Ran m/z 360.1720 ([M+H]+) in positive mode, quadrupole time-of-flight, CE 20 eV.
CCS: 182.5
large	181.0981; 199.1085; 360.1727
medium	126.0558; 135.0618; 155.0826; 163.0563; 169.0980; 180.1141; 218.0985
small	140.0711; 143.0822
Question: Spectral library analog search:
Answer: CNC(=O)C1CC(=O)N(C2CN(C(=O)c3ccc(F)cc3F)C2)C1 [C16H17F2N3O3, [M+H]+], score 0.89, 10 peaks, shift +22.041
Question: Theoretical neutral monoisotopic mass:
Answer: 359.1645
Question: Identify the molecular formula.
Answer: C19H22FN3O3
Question: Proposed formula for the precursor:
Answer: C19H23FN3O3+
Question: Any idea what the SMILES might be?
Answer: CNC(=O)C1CC(=O)N(C2CN(C(=O)C3(c4ccc(F)cc4)CC3)C2)C1
